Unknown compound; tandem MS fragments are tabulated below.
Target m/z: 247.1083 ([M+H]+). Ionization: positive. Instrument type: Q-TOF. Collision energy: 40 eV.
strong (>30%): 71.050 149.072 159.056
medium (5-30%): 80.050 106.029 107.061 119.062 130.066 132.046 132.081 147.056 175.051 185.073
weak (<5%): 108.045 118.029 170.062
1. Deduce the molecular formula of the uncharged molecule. C13H14N2O3
2. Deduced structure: Cc1nc2c(NC(=O)C3CCCO3)cccc2o1
